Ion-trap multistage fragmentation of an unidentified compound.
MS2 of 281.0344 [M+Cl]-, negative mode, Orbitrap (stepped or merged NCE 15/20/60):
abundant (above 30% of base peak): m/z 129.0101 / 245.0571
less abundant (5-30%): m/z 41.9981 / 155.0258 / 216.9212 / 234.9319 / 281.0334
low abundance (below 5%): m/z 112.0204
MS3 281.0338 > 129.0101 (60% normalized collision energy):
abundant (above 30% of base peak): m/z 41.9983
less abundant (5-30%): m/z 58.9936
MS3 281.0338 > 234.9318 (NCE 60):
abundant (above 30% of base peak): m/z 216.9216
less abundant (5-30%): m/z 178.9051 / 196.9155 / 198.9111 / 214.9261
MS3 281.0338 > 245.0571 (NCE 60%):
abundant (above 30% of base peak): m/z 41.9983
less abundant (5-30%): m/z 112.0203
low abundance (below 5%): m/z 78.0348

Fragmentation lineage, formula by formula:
C9H11ClFN2O5- -(C5H9ClO3)-> C4H2FN2O2-
C9H11ClFN2O5- -(ClH)-> C9H10FN2O5-
Proposed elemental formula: C9H11FN2O5
Assigned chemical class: Pyrimidine 2-deoxyribonucleosides
Any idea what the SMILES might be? O=c1[nH]c(=O)n(C2CC(O)C(CO)O2)cc1F
What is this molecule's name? floxuridine
